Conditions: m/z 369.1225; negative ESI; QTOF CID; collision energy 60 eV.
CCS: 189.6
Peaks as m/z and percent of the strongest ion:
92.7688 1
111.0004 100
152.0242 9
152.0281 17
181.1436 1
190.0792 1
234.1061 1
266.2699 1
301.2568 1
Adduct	[M+HCOO]-
Formula	C16H21ClN2O3
Smiles	C1(CO)C=CC(NC(=O)NC(COC)c2ccc(Cl)cc2)C1
